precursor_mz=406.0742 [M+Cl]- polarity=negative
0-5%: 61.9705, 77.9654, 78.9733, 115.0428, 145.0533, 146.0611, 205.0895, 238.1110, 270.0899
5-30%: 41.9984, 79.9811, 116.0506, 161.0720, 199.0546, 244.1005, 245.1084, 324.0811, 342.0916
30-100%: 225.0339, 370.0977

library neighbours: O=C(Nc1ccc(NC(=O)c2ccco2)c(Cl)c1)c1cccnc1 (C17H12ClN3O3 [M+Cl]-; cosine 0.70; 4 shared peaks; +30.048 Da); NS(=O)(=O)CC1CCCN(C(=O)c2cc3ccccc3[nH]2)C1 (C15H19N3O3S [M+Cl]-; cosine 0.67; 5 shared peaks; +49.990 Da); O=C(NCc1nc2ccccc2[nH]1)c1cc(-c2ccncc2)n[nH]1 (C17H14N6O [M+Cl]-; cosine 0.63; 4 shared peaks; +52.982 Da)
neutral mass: 371.1052
formula: C17H17N5O3S
fragments: 370.0977 C17H16N5O3S-; 225.0339 C9H9N2O3S-; 116.0506 C8H6N-
smiles: Cc1cc(S(N)(=O)=O)cc(NC(=O)c2cccc(-n3ccnn3)c2)c1C
instrument: Orbitrap ID-X, MSn scans merged into one pseudo-MS2
collision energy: NCE 15/20/40/60 merged
